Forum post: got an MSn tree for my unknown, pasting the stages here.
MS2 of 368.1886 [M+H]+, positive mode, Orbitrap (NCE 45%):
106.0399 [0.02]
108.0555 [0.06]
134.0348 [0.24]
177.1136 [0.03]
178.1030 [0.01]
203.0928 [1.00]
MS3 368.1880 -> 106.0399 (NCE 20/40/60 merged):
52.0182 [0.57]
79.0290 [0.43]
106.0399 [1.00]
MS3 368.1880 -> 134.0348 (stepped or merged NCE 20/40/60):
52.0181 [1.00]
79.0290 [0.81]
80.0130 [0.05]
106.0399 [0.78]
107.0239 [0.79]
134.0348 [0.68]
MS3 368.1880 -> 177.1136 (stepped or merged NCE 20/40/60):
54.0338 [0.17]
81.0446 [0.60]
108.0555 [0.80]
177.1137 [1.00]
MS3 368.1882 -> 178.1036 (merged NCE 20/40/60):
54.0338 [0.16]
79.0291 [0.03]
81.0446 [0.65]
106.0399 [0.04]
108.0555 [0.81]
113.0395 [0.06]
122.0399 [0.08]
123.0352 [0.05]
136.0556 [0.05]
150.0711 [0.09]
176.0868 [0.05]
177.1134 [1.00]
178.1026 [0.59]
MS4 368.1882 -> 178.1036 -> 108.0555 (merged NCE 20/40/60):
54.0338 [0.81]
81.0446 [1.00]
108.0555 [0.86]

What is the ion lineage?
C20H23FN5O+ -(C11H10FNO)-> C9H13N4+
Formula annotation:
C20H22FN5O
What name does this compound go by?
1-[3-(propan-2-yl)-[1,2,4]triazolo[4,3-a]pyridin-6-yl]-3-[(1r,3r)-3-(3-fluorophenyl)cyclobutyl]urea
Structure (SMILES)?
CC(C)c1nnc2ccc(NC(=O)NC3CC(c4cccc(F)c4)C3)cn12
